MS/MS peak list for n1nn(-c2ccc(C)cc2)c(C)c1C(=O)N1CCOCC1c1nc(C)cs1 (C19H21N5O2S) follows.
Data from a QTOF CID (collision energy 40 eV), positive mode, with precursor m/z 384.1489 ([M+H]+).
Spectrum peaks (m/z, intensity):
'132.0810': 32; '144.0810': 57; '172.0759': 100; '174.0916': 16; '215.1182': 8; '243.1243': 9; '271.0901': 12.
Collision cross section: 193.7
